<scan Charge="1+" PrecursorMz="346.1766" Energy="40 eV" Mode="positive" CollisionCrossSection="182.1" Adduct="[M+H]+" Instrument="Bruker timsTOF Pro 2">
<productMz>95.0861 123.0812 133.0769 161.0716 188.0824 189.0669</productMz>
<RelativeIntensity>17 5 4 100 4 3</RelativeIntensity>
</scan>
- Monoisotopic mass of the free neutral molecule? 345.1689
- Possible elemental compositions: C18H23N3O4 (+1.4 ppm), C18H26ClF2NO (+6.4 ppm), C14H29ClFNO5 (-7.3 ppm); 48 CHNOPSFCl formulas within 10 ppm
- Candidate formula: C18H23N3O4
- Annotate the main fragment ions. 188.0824 C10H10N3O+; 161.0716 C9H9N2O+; 133.0769 C8H9N2+; 123.0812 C8H11O+; 95.0861 C7H11+
- What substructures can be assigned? carboxylic acid; amide; benzene ring; imidazole
- Elucidated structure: Cn1c(=O)n(CC(=O)NC2(C)CCCCC2C(=O)O)c2ccccc21
